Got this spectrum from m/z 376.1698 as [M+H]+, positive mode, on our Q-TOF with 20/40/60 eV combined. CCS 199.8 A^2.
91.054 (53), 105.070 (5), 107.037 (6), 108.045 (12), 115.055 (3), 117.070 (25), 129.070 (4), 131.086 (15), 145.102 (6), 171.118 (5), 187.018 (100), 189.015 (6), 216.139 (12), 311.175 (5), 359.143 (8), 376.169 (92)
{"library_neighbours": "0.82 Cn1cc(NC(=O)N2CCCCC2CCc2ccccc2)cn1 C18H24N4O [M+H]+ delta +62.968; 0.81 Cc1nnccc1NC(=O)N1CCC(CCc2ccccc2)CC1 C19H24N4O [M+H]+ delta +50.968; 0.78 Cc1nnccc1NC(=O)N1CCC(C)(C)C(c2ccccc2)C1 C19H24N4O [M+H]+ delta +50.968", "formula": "C19H25N3O3S", "precursor_ion": "C19H26N3O3S+", "smiles": "Cn1cc(S(N)(=O)=O)cc1C(=O)N1CCC(CCc2ccccc2)CC1"}
